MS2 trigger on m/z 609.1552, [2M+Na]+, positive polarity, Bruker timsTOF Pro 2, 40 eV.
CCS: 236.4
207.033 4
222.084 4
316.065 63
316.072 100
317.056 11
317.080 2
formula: C13H15N3O3S
